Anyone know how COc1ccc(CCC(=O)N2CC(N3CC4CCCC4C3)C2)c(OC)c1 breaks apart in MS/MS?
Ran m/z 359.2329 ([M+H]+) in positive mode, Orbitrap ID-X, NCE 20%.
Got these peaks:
124.1118 3% (C8H14N+) / 150.1276 48% (C10H16N+) / 151.0754 3% (C9H11O2+) / 167.1542 17% (C10H19N2+) / 359.2336 100% (C21H31N2O3+)
